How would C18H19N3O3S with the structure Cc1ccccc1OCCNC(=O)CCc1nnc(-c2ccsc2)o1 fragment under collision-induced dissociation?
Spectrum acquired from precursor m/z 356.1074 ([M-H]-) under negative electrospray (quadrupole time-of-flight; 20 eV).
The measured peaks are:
107.0512 100 C7H7O-
107.0554 14
248.0462 21
248.0509 15 C11H10N3O2S-
248.0539 23
